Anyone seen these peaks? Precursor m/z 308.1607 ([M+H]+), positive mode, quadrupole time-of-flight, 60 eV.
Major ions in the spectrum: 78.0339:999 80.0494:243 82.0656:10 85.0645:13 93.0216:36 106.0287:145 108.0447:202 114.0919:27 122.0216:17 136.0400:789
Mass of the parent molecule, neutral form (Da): 307.1532. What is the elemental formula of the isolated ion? C15H22N3O4+. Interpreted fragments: 136.0400 C7H6NO2+, 108.0447 C6H6NO+, 106.0287 C6H4NO+, 93.0216 C5H3NO+, 80.0494 C5H6N+, 78.0339 C5H4N+. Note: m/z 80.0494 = C5H6N+. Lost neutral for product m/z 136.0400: C8H16N2O2. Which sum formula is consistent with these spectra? C15H21N3O4. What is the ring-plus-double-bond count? 7. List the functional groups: amide; methoxy; pyridine; pyrrolidine. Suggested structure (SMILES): CNC(=O)C1(COC)CCCN1C(=O)c1cccnc1OC.
